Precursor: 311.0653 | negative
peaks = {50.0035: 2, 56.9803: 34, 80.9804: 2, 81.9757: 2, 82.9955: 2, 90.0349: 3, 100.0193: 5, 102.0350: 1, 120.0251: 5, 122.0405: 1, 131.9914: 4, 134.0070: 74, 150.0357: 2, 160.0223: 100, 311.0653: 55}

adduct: [M-H]-
neutral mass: 312.0733
formula: C17H13FN2OS
groups: amide, benzene ring, pyridine, thiophene, aryl fluoride
smiles: O=C(NCc1ccc(F)cc1)c1ccc(-c2ccsc2)nc1
name: N-[(4-FLUOROPHENYL)METHYL]-6-(THIOPHEN-3-YL)PYRIDINE-3-CARBOXAMIDE
instrument: Orbitrap ID-X, MSn scans merged into one pseudo-MS2
collision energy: merged NCE 20/40/45/60
